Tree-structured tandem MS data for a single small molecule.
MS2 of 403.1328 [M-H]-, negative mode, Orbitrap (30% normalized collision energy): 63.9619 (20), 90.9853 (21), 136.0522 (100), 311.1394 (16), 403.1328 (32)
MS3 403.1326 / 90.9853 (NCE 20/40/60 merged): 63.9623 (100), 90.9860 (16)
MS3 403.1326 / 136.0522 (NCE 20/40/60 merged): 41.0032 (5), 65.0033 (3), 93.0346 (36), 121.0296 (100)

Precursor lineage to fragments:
C20H23N2O5S-, minus C18H20N2O3 gives C2H3O2S-
C20H23N2O5S-, minus C12H15N2O3S gives C8H8O2-
{"formula": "C20H24N2O5S", "smiles": "COc1ccc(CC(=O)Nc2cc(N3CCCS3(=O)=O)ccc2C)cc1OC"}
